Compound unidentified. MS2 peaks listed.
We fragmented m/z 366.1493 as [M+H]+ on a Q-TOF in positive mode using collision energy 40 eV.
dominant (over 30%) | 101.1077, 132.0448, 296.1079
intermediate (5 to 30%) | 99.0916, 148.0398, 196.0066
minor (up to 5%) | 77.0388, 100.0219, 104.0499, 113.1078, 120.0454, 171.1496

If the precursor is [M+H]+, then M = 366.1493 - 1.0073 = 365.1420 Da.
How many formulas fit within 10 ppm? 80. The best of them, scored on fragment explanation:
C12H18F3N7O3 -0.8 ppm, 73%
C16H21FN5O2P +0.9 ppm, 93%
C13H22F2N5O3P -2.2 ppm, 74%
C15H17F2N7O2 +2.3 ppm, 91%
C17H23N3O4S +3.0 ppm, 95%
Unlike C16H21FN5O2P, C17H23N3O4S can explain m/z 100.0219, namely as C4H6NS+.
C17H23N3O4S accounts for the largest share of fragment intensity and is selected (+3.0 ppm, RDBE 8).
With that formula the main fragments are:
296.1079 C13H18N3O3S+, loss of C4H6O
196.0066 C8H6NO3S+, loss of C9H18N2O
132.0448 C8H6NO+, loss of C9H18N2O3S
101.1077 C5H13N2+, loss of C12H11NO4S
99.0916 C5H11N2+, loss of C12H13NO4S
Fragment-to-structure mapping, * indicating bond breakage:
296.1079 *N1CCCN(S(=O)(=O)Cc2noc3ccccc23)CC1
196.0066 *S(=O)(=O)Cc1noc2ccccc12
132.0448 *Cc1noc2ccccc12
101.1077 *N1CCCN(*)CC1
Output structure CC(C)C(=O)N1CCCN(S(=O)(=O)Cc2noc3ccccc23)CC1, formula C17H23N3O4S.
